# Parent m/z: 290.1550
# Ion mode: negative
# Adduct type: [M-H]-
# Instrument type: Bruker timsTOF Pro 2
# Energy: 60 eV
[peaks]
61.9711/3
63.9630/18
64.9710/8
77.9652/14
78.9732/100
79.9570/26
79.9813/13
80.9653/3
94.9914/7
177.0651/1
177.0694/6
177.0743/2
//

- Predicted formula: C12H25N3O3S
- What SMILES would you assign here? CC(C)C(=O)NCCNS(=O)(=O)N1CCCCCC1
